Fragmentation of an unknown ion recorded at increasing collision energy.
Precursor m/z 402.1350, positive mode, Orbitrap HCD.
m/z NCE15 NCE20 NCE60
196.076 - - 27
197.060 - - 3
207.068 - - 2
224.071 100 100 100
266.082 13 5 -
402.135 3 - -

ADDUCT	[M+H]+
FRAGMENTS	266.082 C16H12NO3+; 224.071 C14H10NO2+; 196.076 C13H10NO+
FORMULA	C24H19NO5
SMILES	CC(=O)Oc1ccc(C2(c3ccc(OC(C)=O)cc3)C(=O)Nc3ccccc32)cc1
NAME	Oxyphenisatin acetate
